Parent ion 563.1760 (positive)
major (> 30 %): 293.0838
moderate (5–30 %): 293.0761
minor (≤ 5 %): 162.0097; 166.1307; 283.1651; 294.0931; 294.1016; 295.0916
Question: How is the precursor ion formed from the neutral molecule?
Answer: [2M+Na]+
Question: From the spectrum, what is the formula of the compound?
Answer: C14H14N4S
Question: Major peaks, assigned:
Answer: 293.0838 C14H14N4NaS+
Question: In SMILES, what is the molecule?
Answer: C=CCn1c(C)nnc1SCc1cccc(C#N)c1
Question: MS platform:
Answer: Bruker timsTOF Pro 2
Question: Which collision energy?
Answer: 40 eV
Question: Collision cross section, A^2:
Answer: 222.4
